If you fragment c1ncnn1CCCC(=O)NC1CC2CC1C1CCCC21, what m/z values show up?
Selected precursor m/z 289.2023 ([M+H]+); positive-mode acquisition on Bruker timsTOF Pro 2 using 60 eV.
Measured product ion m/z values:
65.0384   7 C5H5+
67.0546   53 C5H7+
69.0345   3 C4H5O+
69.0698   6 C5H9+
77.0390   70 C6H5+
78.0463   3 C6H6+
79.0545   69 C6H7+
81.0698   45 C6H9+
86.0601   100 C4H8NO+
91.0550   54 C7H7+
93.0700   84 C7H9+
105.0708   8 C8H9+
107.0862   26 C8H11+
110.0713   5 C5H8N3+
135.1179   15 C10H15+
135.1231   2
CCS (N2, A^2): 175.8
